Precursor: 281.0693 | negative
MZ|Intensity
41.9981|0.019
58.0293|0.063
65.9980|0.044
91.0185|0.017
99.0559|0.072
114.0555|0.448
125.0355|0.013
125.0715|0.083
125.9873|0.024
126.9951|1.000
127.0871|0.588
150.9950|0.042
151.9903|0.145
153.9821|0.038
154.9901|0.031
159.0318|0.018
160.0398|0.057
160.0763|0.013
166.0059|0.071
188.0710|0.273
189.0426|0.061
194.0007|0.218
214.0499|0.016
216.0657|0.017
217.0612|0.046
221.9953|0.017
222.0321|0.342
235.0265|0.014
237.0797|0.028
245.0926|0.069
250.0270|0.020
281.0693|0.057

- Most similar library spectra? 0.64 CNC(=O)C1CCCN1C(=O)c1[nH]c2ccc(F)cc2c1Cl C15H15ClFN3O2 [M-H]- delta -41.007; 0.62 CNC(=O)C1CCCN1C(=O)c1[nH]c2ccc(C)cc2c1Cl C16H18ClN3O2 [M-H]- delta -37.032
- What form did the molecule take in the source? [M-H]-
- Possible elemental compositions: C7H16ClN6O2P (+1.7 ppm), C13H15ClN2O3 (-1.9 ppm), C11H19FO3S2 (+2.2 ppm), C6H14F4N4O2S (-2.8 ppm), C14H10N4O3 (+4.6 ppm); 16 CHNOPSFCl formulas within 5 ppm
- Neutral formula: C13H15ClN2O3
- SMILES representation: CNC(=O)C1CCCN1C(=O)c1ccc(O)c(Cl)c1
- MS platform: Orbitrap ID-X
- Which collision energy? NCE 45
